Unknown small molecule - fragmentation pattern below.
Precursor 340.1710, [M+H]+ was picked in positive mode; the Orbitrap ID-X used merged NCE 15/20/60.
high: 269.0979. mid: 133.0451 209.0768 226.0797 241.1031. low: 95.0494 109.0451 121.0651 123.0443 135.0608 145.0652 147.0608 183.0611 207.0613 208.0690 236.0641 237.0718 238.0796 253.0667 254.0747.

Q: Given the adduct [M+H]+, what is the neutral mass? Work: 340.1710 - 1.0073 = 339.1637 Da.
Even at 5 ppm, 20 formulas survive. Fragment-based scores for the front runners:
C12H24F2N5O2P +0.5 ppm, 73%
C15H30ClNO3S +0.7 ppm, 75%
C21H22FNO2 +0.8 ppm, 100%
C14H30NO4PS +1.2 ppm, 76%
The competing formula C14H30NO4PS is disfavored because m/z 133.0451, explained by C21H22FNO2 as C9H6F+, is not a subformula ion of it.
Most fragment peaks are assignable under C21H22FNO2, so it is kept (+0.8 ppm, RDBE 11).
Fragment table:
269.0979 C17H14FO2+, loss of pyrrolidine (C4H9N)
241.1031 C16H14FO+, loss of C5H9NO
226.0797 C15H11FO+, loss of C6H12NO
209.0768 C15H10F+, loss of C6H13NO2
133.0451 C9H6F+, loss of C12H17NO2
Parts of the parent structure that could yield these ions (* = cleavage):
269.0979 *CC1=C(c2ccc(F)cc2)c2cc(OC)ccc2OC1
241.1031 *CC1=C(c2ccc(F)cc2)c2cc(*)ccc2OC1
226.0797 *C1=C(c2ccc(F)cc2)c2cc(*)ccc2OC1
The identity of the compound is C1CCN(CC2=C(c3ccc(F)cc3)c3cc(OC)ccc3OC2)C1, formula C21H22FNO2.
